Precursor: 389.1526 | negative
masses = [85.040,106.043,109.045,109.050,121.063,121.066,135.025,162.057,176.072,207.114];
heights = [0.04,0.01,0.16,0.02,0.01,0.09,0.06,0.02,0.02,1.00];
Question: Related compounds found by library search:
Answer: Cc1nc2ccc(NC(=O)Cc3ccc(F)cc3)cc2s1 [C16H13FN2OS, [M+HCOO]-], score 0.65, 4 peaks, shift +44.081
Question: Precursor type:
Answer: [M+HCOO]-
Question: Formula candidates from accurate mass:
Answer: C21H25ClO2 (+0.3 ppm), C14H24F4N2OS (-0.4 ppm), C19H21FN2O3 (+2.3 ppm), C15H20N8S (+3.6 ppm); 63 CHNOPSFCl formulas within 10 ppm
Question: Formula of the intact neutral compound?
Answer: C19H21FN2O3
Question: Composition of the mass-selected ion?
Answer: C20H22FN2O5-
Question: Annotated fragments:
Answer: 207.114 C11H15N2O2-, 135.025 C8H4FO-, 121.066 C8H9O-, 109.045 C7H6F-, 85.040 C3H5N2O-
Question: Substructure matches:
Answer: amide, methoxy, benzene ring, aryl fluoride
Question: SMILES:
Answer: COc1ccc(C(=O)NCCNC(=O)Cc2ccc(F)cc2)c(C)c1
Question: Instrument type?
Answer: Bruker timsTOF Pro 2
Question: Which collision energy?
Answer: 40 eV
Question: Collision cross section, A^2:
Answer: 193.4
